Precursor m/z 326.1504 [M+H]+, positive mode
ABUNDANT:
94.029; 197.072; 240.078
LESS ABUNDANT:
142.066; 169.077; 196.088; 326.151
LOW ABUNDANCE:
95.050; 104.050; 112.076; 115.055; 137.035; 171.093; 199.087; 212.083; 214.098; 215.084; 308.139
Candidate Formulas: C18H19N3O3 (+1.5 ppm), C13H20ClN7O (+4.1 ppm), C18H22ClF2N (+6.9 ppm); 38 CHNOPSFCl formulas within 10 ppm
Formula: C18H19N3O3
Rdbe: 11
Groups: carboxylic acid, amide, benzene ring, pyrimidine
Smiles: c1cccc(-c2ncc(C(=O)NC3CCCC3C(=O)O)c(C)n2)c1
Instrument: Bruker timsTOF Pro 2
Collision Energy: 40 eV
Ccs: 182.0
